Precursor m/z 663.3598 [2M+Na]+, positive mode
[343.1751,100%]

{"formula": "C16H24N4O3", "instrument": "Bruker timsTOF Pro 2", "collision_energy": "60 eV", "ccs": "245.7"}
